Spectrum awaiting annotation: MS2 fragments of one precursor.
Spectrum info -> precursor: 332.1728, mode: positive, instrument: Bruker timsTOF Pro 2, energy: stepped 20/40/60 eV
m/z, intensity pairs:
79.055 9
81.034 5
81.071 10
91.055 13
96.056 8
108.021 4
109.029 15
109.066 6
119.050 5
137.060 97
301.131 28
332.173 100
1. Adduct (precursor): [M+H]+
2. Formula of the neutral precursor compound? C16H21N5O3
3. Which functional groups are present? amide, furan
4. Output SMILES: CCCc1occc1C(=O)N1Cc2nnc(C)n2CC1C(=O)NC
5. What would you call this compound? N,3-dimethyl-7-(2-propylfuran-3-carbonyl)-5H,6H,7H,8H-[1,2,4]triazolo[4,3-a]pyrazine-6-carboxamide
